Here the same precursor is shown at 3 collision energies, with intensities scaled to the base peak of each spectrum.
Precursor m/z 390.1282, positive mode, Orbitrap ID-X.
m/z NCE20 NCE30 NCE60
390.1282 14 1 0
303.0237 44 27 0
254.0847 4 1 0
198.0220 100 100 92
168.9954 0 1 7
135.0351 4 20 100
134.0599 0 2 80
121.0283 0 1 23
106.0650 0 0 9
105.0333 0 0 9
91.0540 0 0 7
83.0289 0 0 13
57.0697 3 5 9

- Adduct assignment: [M+H]+
- What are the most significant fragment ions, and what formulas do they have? 303.0237 C14H8FN2O3S+, 135.0351 C7H4FN2+
- Formula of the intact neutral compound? C19H20FN3O3S
- SMILES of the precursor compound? CCCCN(C)S(=O)(=O)c1ccccc1-c1nc(-c2ccc(F)cc2)no1
- Structure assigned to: N-BUTYL-2-[3-(4-FLUOROPHENYL)-1,2,4-OXADIAZOL-5-YL]-N-METHYLBENZENE-1-SULFONAMIDE
